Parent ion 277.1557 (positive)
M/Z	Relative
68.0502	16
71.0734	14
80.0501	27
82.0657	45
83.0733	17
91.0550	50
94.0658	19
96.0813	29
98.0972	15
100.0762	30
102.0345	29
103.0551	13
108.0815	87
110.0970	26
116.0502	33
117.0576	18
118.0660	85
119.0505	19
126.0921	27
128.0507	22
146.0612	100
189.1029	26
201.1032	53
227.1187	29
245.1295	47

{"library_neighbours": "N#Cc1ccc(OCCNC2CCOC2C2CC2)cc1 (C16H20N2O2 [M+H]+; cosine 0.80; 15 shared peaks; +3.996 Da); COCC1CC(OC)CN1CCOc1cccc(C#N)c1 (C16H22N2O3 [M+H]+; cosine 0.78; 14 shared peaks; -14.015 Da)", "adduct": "[M+H]+", "formula": "C15H20N2O3", "fragments": "201.1032 C12H13N2O+, 146.0612 C9H8NO+, 118.0660 C8H8N+, 108.0815 C7H10N+, 91.0550 C7H7+", "groups": "alcohol, methoxy, tertiary amine, nitrile, benzene ring, pyrrolidine", "smiles": "COC1CC(CO)N(CCOc2cccc(C#N)c2)C1", "instrument": "Bruker timsTOF Pro 2", "collision_energy": "40 eV"}
